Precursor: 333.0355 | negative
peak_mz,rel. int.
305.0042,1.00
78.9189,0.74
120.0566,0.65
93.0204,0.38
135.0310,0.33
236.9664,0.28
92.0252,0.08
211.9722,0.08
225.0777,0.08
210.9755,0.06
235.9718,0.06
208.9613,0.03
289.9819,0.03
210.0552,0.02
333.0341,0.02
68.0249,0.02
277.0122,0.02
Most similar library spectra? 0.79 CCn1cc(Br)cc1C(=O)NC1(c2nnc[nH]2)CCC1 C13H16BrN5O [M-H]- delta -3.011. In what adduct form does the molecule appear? [M-H]-. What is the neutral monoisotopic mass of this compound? 334.0429. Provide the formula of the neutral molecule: C14H15BrN4O. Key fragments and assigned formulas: 305.0042 C12H10BrN4O-; 135.0310 C5H3N4O-; 120.0566 C6H6N3-; 93.0204 C3HN4-; 78.9189 Br-. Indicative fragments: 78.9189 = bromide. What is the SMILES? Cc1ccc(C(=O)NC2(c3nnc[nH]3)CCC2)cc1Br. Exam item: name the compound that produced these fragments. 3-bromo-4-methyl-N-[1-(4H-1,2,4-triazol-3-yl)cyclobutyl]benzamide. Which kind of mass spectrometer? Bruker timsTOF Pro 2. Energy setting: 40 eV. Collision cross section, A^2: 174.0.
